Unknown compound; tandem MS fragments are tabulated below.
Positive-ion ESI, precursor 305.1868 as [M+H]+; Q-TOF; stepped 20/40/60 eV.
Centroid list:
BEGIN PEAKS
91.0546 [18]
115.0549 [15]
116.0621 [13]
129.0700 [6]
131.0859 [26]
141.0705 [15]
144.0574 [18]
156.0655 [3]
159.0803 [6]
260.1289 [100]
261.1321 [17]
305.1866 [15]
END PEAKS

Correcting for [M+H]+, the parent compound comes out at 305.1868 - 1.0073 = 304.1795 Da.
With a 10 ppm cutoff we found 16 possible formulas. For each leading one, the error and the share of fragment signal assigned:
C10H24N8OS +0.5 ppm, 50%
C17H24N2O3 +2.7 ppm, 93%
C15H26F2N2S +3.4 ppm, 51%
C12H25ClN6O +5.5 ppm, 51%
C11H25N6O2P +6.1 ppm, 61%
The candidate C17H24N2O3 wins on explained fragment intensity; error +2.7 ppm, RDBE 7.
Going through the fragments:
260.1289 C15H18NO3+, loss of dimethylamine or ethylamine (C2H7N)
144.0574 C10H8O+, loss of C7H17N2O2
141.0705 C11H9+, loss of C6H16N2O3
131.0859 C10H11+, loss of C7H14N2O3
116.0621 C9H8+, loss of C8H17N2O3
115.0549 C9H7+, loss of C8H18N2O3
91.0546 C7H7+, loss of C10H18N2O3; benzyl/tropylium
Fragment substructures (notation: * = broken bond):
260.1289 *CCN(CC(=O)O)C(=O)C1CC1c1ccccc1C
144.0574 *C(=O)C1CC1c1ccccc1*
131.0859 *C1CC1c1ccccc1C
116.0621 *c1ccccc1C1CC1*
Everything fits 2-{N-[2-(dimethylamino)ethyl]-1-[2-(2-methylphenyl)cyclopropyl]formamido}acetic acid, C17H24N2O3, SMILES Cc1ccccc1C1CC1C(=O)N(CCN(C)C)CC(=O)O.
